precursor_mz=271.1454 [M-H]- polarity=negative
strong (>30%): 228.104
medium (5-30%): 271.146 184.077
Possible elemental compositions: C16H20N2O2 (+0.7 ppm), C9H20N8S (-1.8 ppm), C14H25O3P (-5.3 ppm), C15H25ClO2 (-6.0 ppm); 14 CHNOPSFCl formulas within 10 ppm. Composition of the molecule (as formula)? C16H20N2O2. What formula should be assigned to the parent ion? C16H19N2O2-. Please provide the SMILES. CN1CC(C(=O)NCC2CC2c2ccccc2)CC1=O. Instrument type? Bruker timsTOF Pro 2. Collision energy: 20 eV. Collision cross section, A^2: 173.4.
